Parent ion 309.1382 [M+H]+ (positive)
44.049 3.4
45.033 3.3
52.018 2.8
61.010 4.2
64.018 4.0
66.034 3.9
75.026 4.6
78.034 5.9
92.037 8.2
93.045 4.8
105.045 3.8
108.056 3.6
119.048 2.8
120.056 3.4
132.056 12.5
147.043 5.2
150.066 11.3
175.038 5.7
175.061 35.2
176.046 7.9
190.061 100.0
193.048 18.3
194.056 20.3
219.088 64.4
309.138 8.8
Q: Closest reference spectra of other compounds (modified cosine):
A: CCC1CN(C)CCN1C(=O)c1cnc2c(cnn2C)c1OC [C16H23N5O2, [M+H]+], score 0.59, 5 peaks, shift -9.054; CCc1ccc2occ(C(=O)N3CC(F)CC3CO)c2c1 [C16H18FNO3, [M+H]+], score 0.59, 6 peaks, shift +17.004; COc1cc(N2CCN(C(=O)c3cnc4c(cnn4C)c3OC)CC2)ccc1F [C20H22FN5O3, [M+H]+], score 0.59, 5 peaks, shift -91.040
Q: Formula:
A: C14H20N4O2S
Q: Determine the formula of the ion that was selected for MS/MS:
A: C14H21N4O2S+
Q: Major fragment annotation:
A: 219.088 C10H11N4O2+; 190.061 C9H8N3O2+; 175.061 C8H7N4O+; 150.066 C7H8N3O+; 132.056 C7H6N3+
Q: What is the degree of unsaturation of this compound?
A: 7
Q: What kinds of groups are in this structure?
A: amide; methoxy; thioether; pyridine; pyrazole
Q: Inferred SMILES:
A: COc1c(C(=O)NCCSC(C)C)cnc2c1cnn2C
Q: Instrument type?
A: Orbitrap ID-X, MSn scans merged into one pseudo-MS2
Q: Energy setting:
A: NCE 20/30/40/60 merged
